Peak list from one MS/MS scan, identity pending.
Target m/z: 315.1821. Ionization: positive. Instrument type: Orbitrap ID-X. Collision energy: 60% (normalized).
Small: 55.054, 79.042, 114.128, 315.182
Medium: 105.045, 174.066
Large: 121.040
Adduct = [M+H]+
Formula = C17H22N4O2
Smiles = CC1(C)CCN(C(=O)CCc2nc(-c3ccncc3)no2)CC1
